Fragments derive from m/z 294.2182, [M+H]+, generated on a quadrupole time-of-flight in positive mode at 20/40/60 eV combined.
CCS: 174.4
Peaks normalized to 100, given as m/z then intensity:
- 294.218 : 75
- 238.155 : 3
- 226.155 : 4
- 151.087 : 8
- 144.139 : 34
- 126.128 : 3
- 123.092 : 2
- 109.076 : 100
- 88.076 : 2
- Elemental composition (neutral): C16H27N3O2
- Which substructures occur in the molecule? amide, pyrazole
- Which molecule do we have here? 3-(1,5-dimethyl-1H-pyrazol-4-yl)-1-[2-(propan-2-yl)-1,4-oxazepan-4-yl]propan-1-one
- Suggested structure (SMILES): Cc1c(CCC(=O)N2CCCOC(C(C)C)C2)cnn1C
